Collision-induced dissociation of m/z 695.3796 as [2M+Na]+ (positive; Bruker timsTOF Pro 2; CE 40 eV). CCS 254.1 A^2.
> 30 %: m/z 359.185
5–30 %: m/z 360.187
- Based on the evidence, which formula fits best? C20H24N4O
- Which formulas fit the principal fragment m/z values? 359.185 C20H24N4NaO+
